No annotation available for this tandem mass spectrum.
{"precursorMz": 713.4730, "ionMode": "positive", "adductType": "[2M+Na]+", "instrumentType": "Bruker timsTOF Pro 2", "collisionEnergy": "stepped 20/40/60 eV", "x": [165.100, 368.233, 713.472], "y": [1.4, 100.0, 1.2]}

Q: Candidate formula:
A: C20H31N3O2
Q: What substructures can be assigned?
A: lactam, urea, benzene ring
Q: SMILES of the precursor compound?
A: CCC(CC)C(NC(=O)N1CCCN(CC)C(=O)C1)c1ccccc1
Q: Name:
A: 4-ethyl-N-(2-ethyl-1-phenylbutyl)-3-oxo-1,4-diazepane-1-carboxamide
